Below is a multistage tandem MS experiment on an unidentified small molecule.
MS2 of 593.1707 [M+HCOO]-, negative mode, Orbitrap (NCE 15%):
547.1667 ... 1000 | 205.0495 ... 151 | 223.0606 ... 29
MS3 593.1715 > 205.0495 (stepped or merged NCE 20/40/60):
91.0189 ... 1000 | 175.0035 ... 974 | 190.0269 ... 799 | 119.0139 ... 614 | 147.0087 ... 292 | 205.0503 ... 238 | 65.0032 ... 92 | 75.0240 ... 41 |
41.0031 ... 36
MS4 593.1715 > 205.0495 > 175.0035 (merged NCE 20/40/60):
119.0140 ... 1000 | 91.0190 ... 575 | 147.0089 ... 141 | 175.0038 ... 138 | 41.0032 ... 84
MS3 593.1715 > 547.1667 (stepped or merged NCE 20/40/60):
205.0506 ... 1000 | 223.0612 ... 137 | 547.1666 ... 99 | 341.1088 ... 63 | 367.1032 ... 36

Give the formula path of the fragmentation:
C24H33O17- -(C13H24O13)-> C11H9O4- -(C2H6)-> C9H3O4-
C24H33O17- -(CH2O2)-> C23H31O15-
{"formula": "C23H32O15", "smiles": "COc1cc(C=CC(=O)OC2C(O)C(CO)OC2(CO)OC2OC(CO)C(O)C(O)C2O)cc(OC)c1O", "name": "Sibiricose A6", "main_family": "Polygalaceae"}
